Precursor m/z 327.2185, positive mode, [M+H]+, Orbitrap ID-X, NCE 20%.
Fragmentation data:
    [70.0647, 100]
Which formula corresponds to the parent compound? C19H26N4O
Compute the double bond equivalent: 9
2D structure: CCC(Cc1ccccc1)NC(=O)N1CCCC1c1cnn(C)c1
